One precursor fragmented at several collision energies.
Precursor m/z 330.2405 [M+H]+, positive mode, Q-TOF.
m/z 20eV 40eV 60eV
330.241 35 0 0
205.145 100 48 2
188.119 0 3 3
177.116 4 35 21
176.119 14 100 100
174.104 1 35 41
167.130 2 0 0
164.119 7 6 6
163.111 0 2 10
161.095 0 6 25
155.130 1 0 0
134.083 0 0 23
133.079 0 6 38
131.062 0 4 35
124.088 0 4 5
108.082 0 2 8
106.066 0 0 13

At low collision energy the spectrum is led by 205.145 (C11H17N4+); at high energy, 176.119 (C10H14N3+) takes over.
Formula	C17H27N7
Smiles	CC(C)Cn1ncnc1CN1CCCC1c1ccc(N(C)C)nn1
